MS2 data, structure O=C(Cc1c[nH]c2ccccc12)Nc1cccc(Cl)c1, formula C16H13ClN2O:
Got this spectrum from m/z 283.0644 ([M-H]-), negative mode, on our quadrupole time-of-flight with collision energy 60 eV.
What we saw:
Ion m/z,INTENSITY,label
90.033,23,C6H4N-
116.050,20,C8H6N-
126.012,100,C6H5ClN-
128.050,40,C9H6N-
130.066,48,C9H8N-
Collision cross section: 166.5
